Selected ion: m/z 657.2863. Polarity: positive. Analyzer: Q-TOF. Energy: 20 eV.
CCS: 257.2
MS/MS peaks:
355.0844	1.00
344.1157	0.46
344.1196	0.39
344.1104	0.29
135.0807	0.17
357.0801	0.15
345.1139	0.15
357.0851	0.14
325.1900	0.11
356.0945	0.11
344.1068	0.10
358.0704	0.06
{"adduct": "[2M+H]+", "neutral_mass": "328.1399", "formula": "C16H19F3N2O2", "smiles": "C(=O)(C1CCCN1C(=O)Cc1ccccc1)N(C)CC(F)(F)F"}
